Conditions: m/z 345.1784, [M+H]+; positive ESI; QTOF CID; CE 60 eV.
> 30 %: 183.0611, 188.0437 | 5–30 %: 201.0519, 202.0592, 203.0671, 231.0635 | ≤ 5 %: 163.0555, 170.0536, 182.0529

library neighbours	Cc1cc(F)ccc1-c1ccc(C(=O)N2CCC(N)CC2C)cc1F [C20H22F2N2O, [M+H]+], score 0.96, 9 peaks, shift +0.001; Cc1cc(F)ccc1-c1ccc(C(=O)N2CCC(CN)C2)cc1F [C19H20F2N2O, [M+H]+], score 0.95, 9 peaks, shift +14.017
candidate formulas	C15H20N8O2 (+0.6 ppm), C12H29FN4O2S2 (-1.4 ppm), C20H22F2N2O (+3.2 ppm); 47 CHNOPSFCl formulas within 10 ppm
formula	C20H22F2N2O
fragments	231.0635 C14H9F2O+, 201.0519 C13H7F2+, 188.0437 C12H6F2+
name	[(1-{2,4'-difluoro-2'-methyl-[1,1'-biphenyl]-4-carbonyl}pyrrolidin-3-yl)methyl](methyl)amine
smiles	CNCC1CCN(C(=O)c2ccc(-c3ccc(F)cc3C)c(F)c2)C1
